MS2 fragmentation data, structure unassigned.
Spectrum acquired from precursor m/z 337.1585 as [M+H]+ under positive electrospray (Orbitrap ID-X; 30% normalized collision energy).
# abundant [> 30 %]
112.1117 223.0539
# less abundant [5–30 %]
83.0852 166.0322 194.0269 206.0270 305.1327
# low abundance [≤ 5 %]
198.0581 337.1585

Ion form [M+H]+; neutral M computed as 337.1585 - 1.0073 = 336.1512.
Formula: C17H24N2O3S, +1.4 ppm, RDBE 7 (one of 25 candidates at 5 ppm).
The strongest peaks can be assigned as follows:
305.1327 C16H21N2O2S+, loss of methanol (CH4O)
223.0539 C10H11N2O2S+, loss of C7H14O
206.0270 C10H8NO2S+, loss of C7H17NO
194.0269 C9H8NO2S+, loss of C8H17NO
112.1117 C7H14N+, loss of C10H11NO3S
Fragments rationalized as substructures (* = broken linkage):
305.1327 *C(=O)c1c(NC(=O)CNC2CCCCC2)sc2c1CCC2
223.0539 *NCC(=O)Nc1sc2c(c1C(*)=O)CCC2
206.0270 *CC(=O)Nc1sc2c(c1C(*)=O)CCC2
194.0269 *Nc1sc2c(c1C(=O)OC)CCC2
We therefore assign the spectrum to N(C(=O)CNC1CCCCC1)c1sc2c(c1C(=O)OC)CCC2, a compound of formula C17H24N2O3S.
